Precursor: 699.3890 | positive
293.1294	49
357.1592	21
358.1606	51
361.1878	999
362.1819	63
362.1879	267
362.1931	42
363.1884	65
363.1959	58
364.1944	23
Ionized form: [2M+Na]+
What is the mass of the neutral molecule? 338.1994
What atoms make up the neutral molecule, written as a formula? C21H26N2O2
Assigned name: 2-[benzyl(1-cyclopropylethyl)amino]-N-(2-methoxyphenyl)acetamide
Q: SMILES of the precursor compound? COc1ccccc1NC(=O)CN(Cc1ccccc1)C(C)C1CC1
MS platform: Bruker timsTOF Pro 2
Collision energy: 60 eV
CCS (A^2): 266.3
